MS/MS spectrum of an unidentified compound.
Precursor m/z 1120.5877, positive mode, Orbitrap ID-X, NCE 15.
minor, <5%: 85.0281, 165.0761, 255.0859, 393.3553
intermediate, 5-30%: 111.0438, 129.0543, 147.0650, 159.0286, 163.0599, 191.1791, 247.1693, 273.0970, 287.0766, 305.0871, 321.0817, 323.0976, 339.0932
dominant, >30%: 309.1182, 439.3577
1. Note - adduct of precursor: [M+NH4]+
2. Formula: C54H86O23
3. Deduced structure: C12(C)CCC3C(C)(C)C(OC4OC(C(=O)O)C(OC5OC(C)C(O)C(O)C5O)C(O)C4OC4OC(CO)C(O)C(O)C4O)CCC3(C)C1CC=C1C3CC(C)(C)CCC3(C(=O)OC3OC(CO)C(O)C(O)C3O)CCC12C
